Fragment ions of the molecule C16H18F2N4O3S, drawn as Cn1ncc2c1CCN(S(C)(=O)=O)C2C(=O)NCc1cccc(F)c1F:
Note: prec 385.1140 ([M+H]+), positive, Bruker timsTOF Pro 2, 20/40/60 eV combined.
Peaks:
strong (>30%): 385.1150 136.0874 214.0650 109.0764
medium (5-30%): 127.0358 134.0716
weak (<5%): 262.1153 135.0785 121.0762 216.0640 119.0608
CCS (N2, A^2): 187.8
